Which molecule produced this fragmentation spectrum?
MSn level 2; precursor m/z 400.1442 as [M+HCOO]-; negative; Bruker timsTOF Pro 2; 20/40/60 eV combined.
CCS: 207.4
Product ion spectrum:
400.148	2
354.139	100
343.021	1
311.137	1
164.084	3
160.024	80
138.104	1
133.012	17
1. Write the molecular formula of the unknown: C18H21N5OS
2. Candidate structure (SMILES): Cc1c(C(C)NC(=O)NCc2nc(-c3ccccc3)cs2)cnn1C
3. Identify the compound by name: 1-[1-(1,5-dimethyl-1H-pyrazol-4-yl)ethyl]-3-[(4-phenyl-1,3-thiazol-2-yl)methyl]urea
